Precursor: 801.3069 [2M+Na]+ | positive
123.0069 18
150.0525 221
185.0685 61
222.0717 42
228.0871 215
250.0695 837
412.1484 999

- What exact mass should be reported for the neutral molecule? 389.1587
- What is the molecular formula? C19H23N3O6
- Any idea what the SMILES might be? CCOc1ccc(-c2noc(CCC(=O)N3CCOC(CC(=O)O)C3)n2)cc1
- What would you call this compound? 2-(4-{3-[3-(4-ethoxyphenyl)-1,2,4-oxadiazol-5-yl]propanoyl}morpholin-2-yl)acetic acid
- Instrument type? Bruker timsTOF Pro 2
- Which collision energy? 60 eV
- Collision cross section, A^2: 267.5
